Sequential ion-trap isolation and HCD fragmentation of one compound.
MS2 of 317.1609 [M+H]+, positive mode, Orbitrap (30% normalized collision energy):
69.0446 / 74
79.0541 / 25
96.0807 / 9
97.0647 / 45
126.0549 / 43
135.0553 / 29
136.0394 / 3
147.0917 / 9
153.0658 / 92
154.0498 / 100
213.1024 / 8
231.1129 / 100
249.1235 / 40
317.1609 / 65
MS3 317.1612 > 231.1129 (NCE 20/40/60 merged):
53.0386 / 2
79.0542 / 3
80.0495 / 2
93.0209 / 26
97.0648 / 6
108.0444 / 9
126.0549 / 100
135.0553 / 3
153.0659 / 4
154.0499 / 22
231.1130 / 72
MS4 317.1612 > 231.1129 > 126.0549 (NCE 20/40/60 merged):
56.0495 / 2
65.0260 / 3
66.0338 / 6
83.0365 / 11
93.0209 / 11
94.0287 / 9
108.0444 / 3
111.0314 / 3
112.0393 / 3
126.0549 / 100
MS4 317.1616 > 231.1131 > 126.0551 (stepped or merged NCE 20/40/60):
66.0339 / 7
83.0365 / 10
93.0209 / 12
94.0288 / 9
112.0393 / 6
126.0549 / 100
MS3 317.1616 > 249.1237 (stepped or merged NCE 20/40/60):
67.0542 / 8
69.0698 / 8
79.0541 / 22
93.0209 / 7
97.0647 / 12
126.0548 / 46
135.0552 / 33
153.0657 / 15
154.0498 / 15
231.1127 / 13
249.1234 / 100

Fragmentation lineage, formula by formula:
C16H21N4O3+ -(C3H6N2O)-> C13H15N2O2+ -(C7H7N)-> C6H8NO2+
C16H21N4O3+ -(C3H6N2O)-> C13H15N2O2+ -(C7H7N)-> C6H8NO2+
C16H21N4O3+ -(C3H4N2)-> C13H17N2O3+
1. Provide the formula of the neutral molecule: C16H20N4O3
2. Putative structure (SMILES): COc1cccc(C(=O)NC2CC(Cn3ccnc3)CC2O)n1
3. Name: rac-N-[(1R,2R)-2-hydroxy-4-[(1H-imidazol-1-yl)methyl]cyclopentyl]-6-methoxypyridine-2-carboxamide
